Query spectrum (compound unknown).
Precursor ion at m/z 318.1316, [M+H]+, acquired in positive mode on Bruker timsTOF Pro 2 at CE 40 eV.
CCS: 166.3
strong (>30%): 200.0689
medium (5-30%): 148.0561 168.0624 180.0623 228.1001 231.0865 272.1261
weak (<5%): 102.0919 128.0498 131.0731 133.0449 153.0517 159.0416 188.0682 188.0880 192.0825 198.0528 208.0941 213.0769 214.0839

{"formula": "C15H18F3NO3", "smiles": "CCC(C(=O)O)N1CCOC(c2ccccc2C(F)(F)F)C1", "name": "2-{2-[2-(trifluoromethyl)phenyl]morpholin-4-yl}butanoic acid"}
